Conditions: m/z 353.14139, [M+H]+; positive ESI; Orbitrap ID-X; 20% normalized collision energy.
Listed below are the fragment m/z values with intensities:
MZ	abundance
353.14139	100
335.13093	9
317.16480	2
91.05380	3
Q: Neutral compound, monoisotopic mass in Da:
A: 352.1342
Q: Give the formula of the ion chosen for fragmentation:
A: C21H22ClN2O+
Q: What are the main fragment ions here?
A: 335.13093 C21H20ClN2+, 91.05380 C7H7+
Q: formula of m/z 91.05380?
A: C7H7+
Q: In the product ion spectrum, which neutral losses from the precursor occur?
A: H2O (water) to 335.13093
Q: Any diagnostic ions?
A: 91.05380 = benzyl/tropylium
Q: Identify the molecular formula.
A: C21H21ClN2O
Q: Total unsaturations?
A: 12
Q: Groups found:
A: alcohol, tertiary amine, benzene ring, pyridine, piperidine, aryl chloride
Q: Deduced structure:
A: OC1(c2cc3ccccc3nc2Cl)CCN(Cc2ccccc2)CC1
